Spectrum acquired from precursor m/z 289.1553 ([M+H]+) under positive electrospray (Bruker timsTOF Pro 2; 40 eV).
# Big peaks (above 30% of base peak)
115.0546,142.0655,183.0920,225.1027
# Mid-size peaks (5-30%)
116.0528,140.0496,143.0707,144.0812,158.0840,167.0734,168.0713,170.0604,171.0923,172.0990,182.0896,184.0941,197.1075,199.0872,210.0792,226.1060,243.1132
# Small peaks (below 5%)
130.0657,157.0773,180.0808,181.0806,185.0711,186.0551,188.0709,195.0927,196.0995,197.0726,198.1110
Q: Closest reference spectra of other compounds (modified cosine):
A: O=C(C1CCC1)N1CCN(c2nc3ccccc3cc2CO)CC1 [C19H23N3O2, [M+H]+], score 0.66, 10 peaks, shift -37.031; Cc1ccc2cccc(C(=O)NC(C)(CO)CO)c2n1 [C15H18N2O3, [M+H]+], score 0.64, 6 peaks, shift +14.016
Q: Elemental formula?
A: C16H20N2O3
Q: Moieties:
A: ester; alcohol; benzene ring; pyridine
Q: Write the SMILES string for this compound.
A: CCOC(=O)c1c(NCC(C)O)nc2ccccc2c1C
